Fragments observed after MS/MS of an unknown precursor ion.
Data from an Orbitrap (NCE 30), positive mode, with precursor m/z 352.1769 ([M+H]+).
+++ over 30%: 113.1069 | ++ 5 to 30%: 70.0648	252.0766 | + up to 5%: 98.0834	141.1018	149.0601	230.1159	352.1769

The [M+H]+ assignment implies a neutral mass of 352.1769 - 1.0073 = 351.1696 Da.
formula_candidates=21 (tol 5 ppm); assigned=C19H21N5O2; error=+0.3 ppm; rdbe=12
Explained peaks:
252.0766 C14H10N3O2+, loss of C5H12N2
113.1069 C6H13N2+, loss of C13H9N3O2
70.0648 C4H8N+, loss of C15H14N4O2
Rough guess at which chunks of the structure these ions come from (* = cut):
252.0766 *CC(=O)N1c2ccccc2C(=O)Nc2cccnc21
113.1069 *CN1CCN(C)CC1
The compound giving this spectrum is pirenzepine, C19H21N5O2, SMILES CN1CCN(CC(=O)N2c3ccccc3C(=O)Nc3cccnc32)CC1.
Which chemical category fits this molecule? Organoheterocyclic compounds > Benzodiazepines > 1,4-benzodiazepines
